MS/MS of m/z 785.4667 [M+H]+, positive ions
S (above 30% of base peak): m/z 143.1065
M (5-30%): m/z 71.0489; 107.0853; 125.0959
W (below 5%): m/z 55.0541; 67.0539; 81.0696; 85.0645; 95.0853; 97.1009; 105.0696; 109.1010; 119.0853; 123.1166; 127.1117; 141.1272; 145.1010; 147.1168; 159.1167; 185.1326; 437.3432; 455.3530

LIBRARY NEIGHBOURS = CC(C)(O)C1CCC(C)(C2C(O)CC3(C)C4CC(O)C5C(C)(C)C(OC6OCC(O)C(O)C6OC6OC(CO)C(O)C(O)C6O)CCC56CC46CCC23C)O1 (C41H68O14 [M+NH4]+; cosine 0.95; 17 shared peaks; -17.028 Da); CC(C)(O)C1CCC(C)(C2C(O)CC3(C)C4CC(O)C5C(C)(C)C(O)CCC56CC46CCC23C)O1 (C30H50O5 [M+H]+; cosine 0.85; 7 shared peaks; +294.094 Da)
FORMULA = C41H68O14
RDBE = 8
CLASS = Steroidal glycosides
NAME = Astragaloside IV
SMILES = CC(C)(O)C1CCC(C)(C2C(O)CC3(C)C4CC(OC5OC(CO)C(O)C(O)C5O)C5C(C)(C)C(OC6OCC(O)C(O)C6O)CCC56CC46CCC23C)O1
INSTRUMENT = Orbitrap ID-X
COLLISION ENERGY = NCE 15/20/60 merged
